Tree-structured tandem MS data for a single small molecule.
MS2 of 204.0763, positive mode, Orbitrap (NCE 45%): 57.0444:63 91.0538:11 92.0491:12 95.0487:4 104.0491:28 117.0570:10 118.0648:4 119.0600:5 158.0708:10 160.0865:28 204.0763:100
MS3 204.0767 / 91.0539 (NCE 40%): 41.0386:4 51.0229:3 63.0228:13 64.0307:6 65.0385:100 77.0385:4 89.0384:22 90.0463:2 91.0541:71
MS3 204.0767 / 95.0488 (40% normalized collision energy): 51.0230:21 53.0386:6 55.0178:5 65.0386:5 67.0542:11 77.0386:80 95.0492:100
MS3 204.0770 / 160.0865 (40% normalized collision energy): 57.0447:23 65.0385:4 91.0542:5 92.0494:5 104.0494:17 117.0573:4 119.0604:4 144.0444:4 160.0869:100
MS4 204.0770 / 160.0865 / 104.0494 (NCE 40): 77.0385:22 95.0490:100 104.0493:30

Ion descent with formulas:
C10H10N3O2+, minus C4H3N3O gives C6H7O+
C10H10N3O2+, minus CO2 gives C9H10N3+, minus C2H4N2 gives C7H6N+
Adduct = [M+H]+
Formula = C10H9N3O2
Smiles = Cn1ncnc1-c1ccc(C(=O)O)cc1
Name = 4-(1-methyl-1H-1,2,4-triazol-5-yl)benzoic acid
